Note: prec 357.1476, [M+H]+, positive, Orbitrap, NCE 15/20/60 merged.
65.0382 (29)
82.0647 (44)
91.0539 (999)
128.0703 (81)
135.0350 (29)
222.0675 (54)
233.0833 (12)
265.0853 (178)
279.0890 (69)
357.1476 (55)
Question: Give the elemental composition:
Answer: C16H24N2O5S
Question: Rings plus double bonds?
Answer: 6
Question: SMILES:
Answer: COCCN(Cc1ccccc1)S(=O)(=O)N1CCC(C(=O)O)CC1
